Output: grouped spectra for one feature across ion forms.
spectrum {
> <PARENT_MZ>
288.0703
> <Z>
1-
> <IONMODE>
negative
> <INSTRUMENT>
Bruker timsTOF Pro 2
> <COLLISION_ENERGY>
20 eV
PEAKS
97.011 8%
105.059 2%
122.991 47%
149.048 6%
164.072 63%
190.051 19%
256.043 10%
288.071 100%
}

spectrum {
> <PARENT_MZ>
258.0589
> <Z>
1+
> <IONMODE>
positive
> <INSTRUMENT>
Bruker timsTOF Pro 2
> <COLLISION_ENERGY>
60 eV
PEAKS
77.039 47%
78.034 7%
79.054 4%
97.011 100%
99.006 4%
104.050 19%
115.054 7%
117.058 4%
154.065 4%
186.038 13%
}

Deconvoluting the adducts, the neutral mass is 289.0776 from 288.0703 as [M-H]-; 289.0778 from 258.0589 as [M+H-CH3OH]+.
Give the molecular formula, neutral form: C15H15NO3S. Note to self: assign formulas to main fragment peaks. from the [M-H]- precursor, 256.043 C14H10NO2S-; 190.051 C10H8NO3-; 164.072 C9H10NO2-; 122.991 C6H3OS-; 97.011 C5H5S-. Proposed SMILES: COC(=O)c1ccc(C)c(NC(=O)Cc2ccsc2)c1.
